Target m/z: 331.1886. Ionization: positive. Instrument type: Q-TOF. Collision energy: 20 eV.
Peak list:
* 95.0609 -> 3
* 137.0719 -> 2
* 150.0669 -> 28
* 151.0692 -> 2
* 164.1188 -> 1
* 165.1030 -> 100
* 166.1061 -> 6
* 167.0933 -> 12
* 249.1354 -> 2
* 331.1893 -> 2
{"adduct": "[M+H]+", "neutral_mass": "330.1804", "candidate_formulas": "C18H25F3O2 (+2.0 ppm), C16H22N6O2 (+2.7 ppm), C12H27FN2O7 (+3.3 ppm), C17H31O2PS (+9.3 ppm); 37 CHNOPSFCl formulas within 10 ppm", "formula": "C16H22N6O2", "fragments": "167.0933 C7H11N4O+, 165.1030 C9H13N2O+, 150.0669 C7H8N3O+", "smiles": "CN(C)c1cnc(C(=O)NC2CCCOC2c2cnn(C)c2)cn1"}
